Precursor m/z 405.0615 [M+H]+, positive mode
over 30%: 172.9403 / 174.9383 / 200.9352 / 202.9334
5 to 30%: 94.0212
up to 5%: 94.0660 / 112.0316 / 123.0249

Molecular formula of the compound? C19H18BrFN2O2. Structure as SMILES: O=C(Nc1ccccc1)C1CCN(C(=O)c2cc(F)ccc2Br)CC1. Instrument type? Bruker timsTOF Pro 2. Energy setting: 60 eV. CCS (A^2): 185.2.
